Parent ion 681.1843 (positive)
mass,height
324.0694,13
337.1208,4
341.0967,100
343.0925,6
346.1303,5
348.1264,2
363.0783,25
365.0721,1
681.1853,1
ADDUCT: [2M+H]+
NEUTRAL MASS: 340.0882
FORMULA: C18H16N2O3S
FRAGMENTS: 324.0694 C18H14NO3S+
SMILES: NC(=O)c1cccc(CNS(=O)(=O)c2cccc3ccccc23)c1
INSTRUMENT: Bruker timsTOF Pro 2
COLLISION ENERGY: 20 eV
CCS: 252.2
